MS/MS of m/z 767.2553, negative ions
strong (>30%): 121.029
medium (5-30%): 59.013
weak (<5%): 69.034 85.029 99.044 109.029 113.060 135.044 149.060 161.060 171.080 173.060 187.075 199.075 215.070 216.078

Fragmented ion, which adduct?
[M+HCOO]-
Give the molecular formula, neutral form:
C38H42O14
Natural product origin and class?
Terpenoids / Diterpenoids / Jatrophane diterpenoids
Structure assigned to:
Kansuinine B
SMILES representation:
C=C1C(OC(=O)c2ccccc2)C(O)C(=O)C(C)(C)C2OC2C(C)C(=O)C2(OC(C)=O)C(C1OC(=O)c1ccccc1)C(OC(C)=O)C(C)(O)C2O
MS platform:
Orbitrap ID-X
Energy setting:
60% (normalized)
